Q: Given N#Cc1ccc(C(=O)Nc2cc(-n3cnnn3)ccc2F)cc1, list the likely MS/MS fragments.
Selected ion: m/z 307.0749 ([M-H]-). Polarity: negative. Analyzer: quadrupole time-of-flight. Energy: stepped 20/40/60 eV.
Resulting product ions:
major (over 30%): 176.027, 279.070 | moderate (5 to 30%): 102.035 [C7H4N-], 122.029, 133.021, 149.040, 156.021, 259.063, 307.076 [C15H8FN6O-] | minor (up to 5%): 101.014, 113.015, 128.026 [C7H2N3-], 251.074, 252.059
